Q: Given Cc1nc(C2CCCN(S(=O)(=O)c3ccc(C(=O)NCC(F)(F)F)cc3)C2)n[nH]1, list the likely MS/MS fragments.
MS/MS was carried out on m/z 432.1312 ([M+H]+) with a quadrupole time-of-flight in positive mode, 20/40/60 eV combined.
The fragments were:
{"peaks": [[432.1320, 100, "C17H21F3N5O3S+"], [110.0715, 35, "C5H8N3+"], [333.1016, 11, "C15H17N4O3S+"], [165.1139, 10, "C8H13N4+"], [269.1397, 6], [136.0873, 4, "C7H10N3+"], [123.0793, 4], [137.0854, 4], [83.0728, 3, "C5H9N+"], [105.0336, 3, "C7H5O+"], [84.0556, 3, "C3H6N3+"], [150.1027, 3, "C8H12N3+"], [97.0633, 3], [138.0947, 3], [103.0183, 2, "C7H3O+"]]}
Ion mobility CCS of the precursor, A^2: 203.9
